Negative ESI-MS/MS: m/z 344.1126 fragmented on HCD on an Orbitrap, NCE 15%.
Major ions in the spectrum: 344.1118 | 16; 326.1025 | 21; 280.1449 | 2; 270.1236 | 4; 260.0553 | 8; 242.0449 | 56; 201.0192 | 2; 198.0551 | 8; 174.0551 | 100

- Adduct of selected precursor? [M-H]-
- What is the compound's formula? C18H19NO6
- What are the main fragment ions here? 326.1025 C18H16NO5-; 242.0449 C13H8NO4-; 174.0551 C10H8NO2-
- Which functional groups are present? ester; ketone; alcohol; benzene ring
- Molecular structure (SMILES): c1ccc2c(c1)C(=O)C1(O)C(C(=O)OCC3CCCO3)=C(C)NC21O
